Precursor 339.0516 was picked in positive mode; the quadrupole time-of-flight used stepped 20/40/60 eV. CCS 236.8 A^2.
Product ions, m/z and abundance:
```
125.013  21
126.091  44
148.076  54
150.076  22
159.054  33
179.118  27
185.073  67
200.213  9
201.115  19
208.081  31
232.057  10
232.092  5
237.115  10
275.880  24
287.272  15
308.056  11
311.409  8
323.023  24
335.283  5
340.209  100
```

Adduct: [M+H]+
Formula: C13H11ClF4N2O2
Smiles: NC(=O)C1CC(F)CN1C(=O)c1ccc(Cl)c(C(F)(F)F)c1
